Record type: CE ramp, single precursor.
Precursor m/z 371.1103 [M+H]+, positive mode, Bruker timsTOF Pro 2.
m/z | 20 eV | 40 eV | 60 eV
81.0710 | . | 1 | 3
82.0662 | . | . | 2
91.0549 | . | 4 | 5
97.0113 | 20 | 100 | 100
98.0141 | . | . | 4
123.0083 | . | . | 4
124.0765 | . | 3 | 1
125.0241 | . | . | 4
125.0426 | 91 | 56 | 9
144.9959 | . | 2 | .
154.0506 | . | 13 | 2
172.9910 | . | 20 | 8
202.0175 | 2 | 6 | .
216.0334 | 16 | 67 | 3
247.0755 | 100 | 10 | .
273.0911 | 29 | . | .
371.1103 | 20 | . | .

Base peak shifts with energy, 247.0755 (C9H15N2O4S+) first, then 97.0113 (C5H5S+) at the top of the ramp.
- Give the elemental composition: C16H22N2O4S2
- Structure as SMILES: Cc1oc(C(=O)N(C)C(C)Cc2ccsc2)cc1S(=O)(=O)N(C)C
